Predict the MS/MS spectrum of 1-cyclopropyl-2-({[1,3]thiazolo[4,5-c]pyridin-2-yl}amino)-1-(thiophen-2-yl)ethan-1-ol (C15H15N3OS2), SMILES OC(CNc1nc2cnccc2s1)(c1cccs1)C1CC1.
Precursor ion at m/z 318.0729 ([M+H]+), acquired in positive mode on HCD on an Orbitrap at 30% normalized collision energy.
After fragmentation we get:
149.042	4	C9H9S+
152.028	25	C6H6N3S+
216.059	5	C11H10N3S+
233.020	4
257.020	3	C13H9N2S2+
259.023	3
266.075	38
267.083	16
273.052	3
300.062	100	C15H14N3S2+
318.073	6	C15H16N3OS2+
